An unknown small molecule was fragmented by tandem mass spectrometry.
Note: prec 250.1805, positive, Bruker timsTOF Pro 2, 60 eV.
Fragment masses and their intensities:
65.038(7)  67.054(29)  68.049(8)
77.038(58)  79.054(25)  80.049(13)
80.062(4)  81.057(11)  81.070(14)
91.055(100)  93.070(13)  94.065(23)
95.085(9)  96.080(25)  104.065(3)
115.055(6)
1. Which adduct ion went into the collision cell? [M+H]+
2. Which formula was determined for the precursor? C15H24NO2+
3. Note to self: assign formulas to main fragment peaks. 91.055 C7H7+, 77.038 C6H5+, 67.054 C5H7+
4. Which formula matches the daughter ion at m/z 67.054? C5H7+
5. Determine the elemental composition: C15H23NO2
6. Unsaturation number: 5
7. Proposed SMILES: O=C(C1CC12CCCCC2)N1CC(O)C2(CC2)C1
